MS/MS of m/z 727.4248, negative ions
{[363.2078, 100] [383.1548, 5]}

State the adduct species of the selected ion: [2M-H]-. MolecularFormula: C23H28N2O2. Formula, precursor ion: C46H55N4O4-. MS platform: Bruker timsTOF Pro 2. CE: 20 eV. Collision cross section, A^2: 277.3.
